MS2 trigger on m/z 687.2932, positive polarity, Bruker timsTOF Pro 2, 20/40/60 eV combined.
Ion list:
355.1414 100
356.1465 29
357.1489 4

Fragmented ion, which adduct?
[2M+Na]+
Monoisotopic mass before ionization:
332.1525
Formula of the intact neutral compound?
C21H20N2O2
Composition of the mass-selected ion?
C42H40N4NaO4+
Which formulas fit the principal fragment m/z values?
355.1414 C21H20N2NaO2+
